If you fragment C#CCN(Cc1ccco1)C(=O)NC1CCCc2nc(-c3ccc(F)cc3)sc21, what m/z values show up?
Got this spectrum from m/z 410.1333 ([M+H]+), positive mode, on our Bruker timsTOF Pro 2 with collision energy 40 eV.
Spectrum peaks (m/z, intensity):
232.060: 0.10 (C13H11FNS+) | 275.065: 1.00 (C14H12FN2OS+)
277.063: 0.06
Ion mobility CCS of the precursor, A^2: 199.2
